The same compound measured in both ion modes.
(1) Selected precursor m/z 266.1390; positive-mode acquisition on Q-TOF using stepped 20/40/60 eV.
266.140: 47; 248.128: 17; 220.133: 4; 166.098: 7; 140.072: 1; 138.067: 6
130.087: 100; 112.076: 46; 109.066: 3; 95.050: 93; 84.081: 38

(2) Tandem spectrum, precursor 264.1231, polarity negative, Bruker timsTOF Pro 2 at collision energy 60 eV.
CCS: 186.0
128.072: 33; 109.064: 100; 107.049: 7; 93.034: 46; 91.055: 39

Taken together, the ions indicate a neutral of 265.1317 from 266.1390 as [M+H]+, 265.1304 from 264.1231 as [M-H]-.
FORMULA: C14H19NO4
FRAGMENTS: from the [M-H]- precursor, 128.072 C6H10NO2-; 109.064 C7H9O-; 107.049 C7H7O-; 93.034 C6H5O-; 91.055 C7H7-
SMILES: c1(CCC(=O)N2CCCC(C(=O)O)C2)ccc(C)o1
